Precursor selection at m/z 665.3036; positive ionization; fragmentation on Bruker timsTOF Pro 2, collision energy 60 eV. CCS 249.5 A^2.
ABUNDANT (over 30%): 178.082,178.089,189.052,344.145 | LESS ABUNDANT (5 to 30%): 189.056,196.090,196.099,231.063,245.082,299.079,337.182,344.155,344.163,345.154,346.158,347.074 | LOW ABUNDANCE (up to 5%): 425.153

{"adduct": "[2M+Na]+", "formula": "C17H23NO5", "fragments": "344.145 C17H23NNaO5+, 196.099 C10H14NO3+, 189.056 C11H9O3+, 189.052 C9H10NaO3+, 178.082 C8H13NNaO2+", "groups": "carboxylic acid, amide, methoxy, benzene ring", "smiles": "COc1ccc(CC(=O)N(CCC(=O)O)C2CCOCC2)cc1"}
